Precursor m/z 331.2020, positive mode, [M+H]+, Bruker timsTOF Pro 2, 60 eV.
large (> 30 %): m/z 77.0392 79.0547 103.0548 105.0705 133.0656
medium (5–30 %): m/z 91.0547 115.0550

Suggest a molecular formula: C19H26N2O3. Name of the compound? (2R,3S)-2-[1-(2-ethylbenzoyl)piperidin-4-yl]oxolane-3-carboxamide. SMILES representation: CCc1ccccc1C(=O)N1CCC(C2OCCC2C(N)=O)CC1.
